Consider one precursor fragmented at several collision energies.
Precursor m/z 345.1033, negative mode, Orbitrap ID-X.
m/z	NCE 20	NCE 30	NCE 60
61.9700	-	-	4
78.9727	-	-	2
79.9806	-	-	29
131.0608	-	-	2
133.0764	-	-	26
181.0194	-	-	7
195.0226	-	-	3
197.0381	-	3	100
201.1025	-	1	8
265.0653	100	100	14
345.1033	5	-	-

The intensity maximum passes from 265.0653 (C12H13N2O3S-) at low energy to 197.0381 (C8H9N2O2S-) at high energy.
Adduct	[M-H]-
Fragments	265.0653 C12H13N2O3S-, 197.0381 C8H9N2O2S-, 79.9806 H2NO2S-
Formula	C16H18N4O3S
Smiles	O=C(C1CC1)N1CCc2ccc(S(=O)(=O)NCc3ccn[nH]3)cc21
